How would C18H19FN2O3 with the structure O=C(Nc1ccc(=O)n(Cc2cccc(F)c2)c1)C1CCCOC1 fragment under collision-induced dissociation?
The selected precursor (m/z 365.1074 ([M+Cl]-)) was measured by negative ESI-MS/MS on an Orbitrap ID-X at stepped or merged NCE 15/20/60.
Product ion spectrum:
| M/Z | INTENSITY % |
| --- | --- |
| 108.0324 | 4 |
| 135.0195 | 73 |
| 220.0846 | 6 |
| 329.1309 | 100 |
| 365.1076 | 14 |
